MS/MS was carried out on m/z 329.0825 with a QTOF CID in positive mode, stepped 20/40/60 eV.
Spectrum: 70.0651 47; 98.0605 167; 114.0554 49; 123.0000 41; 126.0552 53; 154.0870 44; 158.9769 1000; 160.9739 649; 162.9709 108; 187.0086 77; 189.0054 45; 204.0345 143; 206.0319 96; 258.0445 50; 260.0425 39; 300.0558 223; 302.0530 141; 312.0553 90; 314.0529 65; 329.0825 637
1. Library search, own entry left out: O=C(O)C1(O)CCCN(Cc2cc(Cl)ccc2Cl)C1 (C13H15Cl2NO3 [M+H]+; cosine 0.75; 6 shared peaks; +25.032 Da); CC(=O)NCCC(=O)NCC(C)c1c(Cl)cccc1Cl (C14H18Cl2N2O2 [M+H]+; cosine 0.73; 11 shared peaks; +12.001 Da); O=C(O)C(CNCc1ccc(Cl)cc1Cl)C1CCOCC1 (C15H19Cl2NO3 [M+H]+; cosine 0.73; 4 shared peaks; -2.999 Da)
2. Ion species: [M+H]+
3. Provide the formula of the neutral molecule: C15H18Cl2N2O2
4. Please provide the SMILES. CC(CNC(=O)C1CCC(=O)NC1)c1c(Cl)cccc1Cl
